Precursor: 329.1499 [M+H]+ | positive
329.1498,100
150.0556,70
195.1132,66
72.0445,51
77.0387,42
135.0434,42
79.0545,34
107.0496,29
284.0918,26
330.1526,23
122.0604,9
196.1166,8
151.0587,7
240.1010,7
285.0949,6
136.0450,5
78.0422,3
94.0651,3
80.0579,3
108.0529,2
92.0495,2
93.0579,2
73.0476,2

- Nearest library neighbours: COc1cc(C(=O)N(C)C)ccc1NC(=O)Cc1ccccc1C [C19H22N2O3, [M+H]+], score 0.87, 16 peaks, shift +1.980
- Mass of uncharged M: 328.1423
- Give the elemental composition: C18H20N2O4
- What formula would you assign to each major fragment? 195.1132 C10H15N2O2+, 150.0556 C8H8NO2+, 135.0434 C8H7O2+, 77.0387 C6H5+, 72.0445 C3H6NO+
- What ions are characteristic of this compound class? 135.0434 = methylenedioxybenzyl or methoxybenzoyl; 77.0387 = phenyl
- Double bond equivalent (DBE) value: 10
- Structure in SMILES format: CN(C)C(=O)c1ccc(NC(=O)C2CC2c2ccco2)c(OC)c1
- Which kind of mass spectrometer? Bruker timsTOF Pro 2
- Which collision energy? stepped 20/40/60 eV
- Collision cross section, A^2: 189.9
